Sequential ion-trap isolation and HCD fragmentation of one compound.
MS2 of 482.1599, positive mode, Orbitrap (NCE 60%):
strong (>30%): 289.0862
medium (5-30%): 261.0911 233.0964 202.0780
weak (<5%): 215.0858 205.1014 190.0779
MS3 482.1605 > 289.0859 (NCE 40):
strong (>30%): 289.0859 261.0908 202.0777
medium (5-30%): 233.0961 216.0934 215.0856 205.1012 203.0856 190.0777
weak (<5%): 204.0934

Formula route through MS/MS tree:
C29H24NO6+ -(C10H11NO3)-> C19H13O3+
1. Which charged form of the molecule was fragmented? [M+H]+
2. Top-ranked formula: C29H23NO6
3. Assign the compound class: Organic acids and derivatives > Carboxylic acids and derivatives
4. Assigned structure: Cc1c(CC(=O)NC(Cc2ccccc2)C(=O)O)c(=O)oc2cc3occ(-c4ccccc4)c3cc12
5. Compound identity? EiM07-29223
